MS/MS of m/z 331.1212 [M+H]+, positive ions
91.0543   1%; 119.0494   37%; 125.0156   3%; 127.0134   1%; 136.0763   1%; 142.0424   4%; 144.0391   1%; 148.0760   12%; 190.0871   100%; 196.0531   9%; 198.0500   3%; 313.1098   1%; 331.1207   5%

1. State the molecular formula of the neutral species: C18H19ClN2O2
2. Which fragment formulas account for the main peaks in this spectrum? 196.0531 C10H11ClNO+; 190.0871 C11H12NO2+; 148.0760 C9H10NO+; 142.0424 C7H9ClN+; 119.0494 C8H7O+
3. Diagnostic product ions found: 125.0156 = chlorobenzyl
4. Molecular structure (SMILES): Cc1cccc(C(=O)NCCC(=O)NCc2ccccc2Cl)c1
5. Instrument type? Bruker timsTOF Pro 2
6. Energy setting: 20 eV
7. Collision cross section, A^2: 183.6
